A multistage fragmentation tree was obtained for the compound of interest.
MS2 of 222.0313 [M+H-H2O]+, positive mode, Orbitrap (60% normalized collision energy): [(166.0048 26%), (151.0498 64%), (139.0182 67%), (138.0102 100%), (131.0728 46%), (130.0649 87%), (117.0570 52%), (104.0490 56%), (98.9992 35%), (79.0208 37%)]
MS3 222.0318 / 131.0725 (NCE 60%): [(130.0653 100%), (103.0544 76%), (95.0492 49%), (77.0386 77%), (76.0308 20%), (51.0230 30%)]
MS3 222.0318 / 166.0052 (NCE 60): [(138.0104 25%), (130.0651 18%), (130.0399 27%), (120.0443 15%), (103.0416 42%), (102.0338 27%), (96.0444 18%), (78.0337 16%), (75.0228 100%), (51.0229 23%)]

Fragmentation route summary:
C11H9ClNO2+, minus C2ClO2 gives C9H9N+
C11H9ClNO2+, minus C3H4O gives C8H5ClNO+
formula: C11H10ClNO3
name: 2-CHLORO-5-(2-OXOPYRROLIDIN-1-YL)BENZOIC ACID
smiles: O=C(O)c1cc(N2CCCC2=O)ccc1Cl
